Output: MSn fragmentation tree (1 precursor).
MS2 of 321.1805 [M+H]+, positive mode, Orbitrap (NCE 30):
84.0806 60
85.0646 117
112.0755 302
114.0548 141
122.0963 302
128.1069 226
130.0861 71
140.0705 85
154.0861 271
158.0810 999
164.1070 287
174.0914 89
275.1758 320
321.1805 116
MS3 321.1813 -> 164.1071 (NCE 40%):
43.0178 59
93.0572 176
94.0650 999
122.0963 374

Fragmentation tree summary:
C17H25N2O4+ -(C7H11NO3)-> C10H14NO+
1. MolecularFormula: C17H24N2O4
2. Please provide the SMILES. c1cccc(CC)c1NC(=O)CC(NCC1CCCO1)C(=O)O
